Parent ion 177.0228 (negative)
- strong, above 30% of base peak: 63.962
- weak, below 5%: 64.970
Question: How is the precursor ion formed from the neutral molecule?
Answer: [M-H]-
Question: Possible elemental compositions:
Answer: C6H10O4S (+0.5 ppm), C9H7ClN2 (+1.7 ppm), C5H8FN2O2P (-3.7 ppm); 5 CHNOPSFCl formulas within 5 ppm
Question: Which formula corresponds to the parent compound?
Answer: C6H10O4S
Question: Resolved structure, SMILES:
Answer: O=C(O)C1CCCS(=O)(=O)C1
Question: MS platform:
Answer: Orbitrap ID-X
Question: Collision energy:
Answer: NCE 60
